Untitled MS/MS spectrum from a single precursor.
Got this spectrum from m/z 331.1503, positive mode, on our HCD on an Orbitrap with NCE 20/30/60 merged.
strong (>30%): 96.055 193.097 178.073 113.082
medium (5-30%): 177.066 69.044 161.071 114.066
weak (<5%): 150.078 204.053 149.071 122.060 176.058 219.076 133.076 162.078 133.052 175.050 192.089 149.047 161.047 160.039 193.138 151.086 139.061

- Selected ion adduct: [M+H]+
- Monoisotopic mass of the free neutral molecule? 330.1440
- Which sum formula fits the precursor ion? C15H19N6O3+
- Determine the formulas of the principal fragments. 193.097 C10H13N2O2+; 177.066 C9H9N2O2+; 161.071 C9H9N2O+; 113.082 C4H9N4+; 96.055 C4H6N3+
- Note: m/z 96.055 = C4H6N3+
- Which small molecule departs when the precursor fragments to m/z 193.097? C5H6N4O
- Formula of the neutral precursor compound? C15H18N6O3
- Compute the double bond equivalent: 10
- Annotated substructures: lactam, methoxy, urea, benzene ring
- Identify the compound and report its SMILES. n1c(CNC(=O)Nc2cc3c(cc2OC)CCC(=O)N3)cnn1C
